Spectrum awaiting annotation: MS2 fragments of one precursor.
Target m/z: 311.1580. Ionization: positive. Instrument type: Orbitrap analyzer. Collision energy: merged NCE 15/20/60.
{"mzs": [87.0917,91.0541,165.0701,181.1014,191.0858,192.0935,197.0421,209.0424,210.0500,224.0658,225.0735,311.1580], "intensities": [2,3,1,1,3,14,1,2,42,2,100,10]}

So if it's [M+H]+, the molecule itself is 311.1580 - 1.0073 = 310.1507 Da.
Candidates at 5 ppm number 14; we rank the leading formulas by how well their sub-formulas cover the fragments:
C19H22N2S +1.1 ppm, 100%
C11H18N8O3 +1.7 ppm, 88%
C13H21F3N2O3 +1.0 ppm, 87%
m/z 192.0935: C15H12+ (C19H22N2S); unassigned (C11H18N8O3).
Taking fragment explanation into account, C19H22N2S ranks highest (+1.1 ppm; RDBE 10).
How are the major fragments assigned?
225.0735 C15H13S+, loss of C4H10N2
210.0500 C14H10S+, loss of C5H13N2
192.0935 C15H12+, loss of C4H11N2S
191.0858 C15H11+, loss of C4H12N2S
91.0541 C7H7+, loss of C12H16N2S; benzyl/tropylium
Parts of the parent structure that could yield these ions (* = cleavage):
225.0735 *C1Cc2ccccc2Sc2c(C)cccc21
210.0500 *c1cccc2c1Sc1ccccc1CC2*
Correct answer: Cc1cccc2c1Sc1ccccc1CC2N1CCNCC1 with formula C19H22N2S
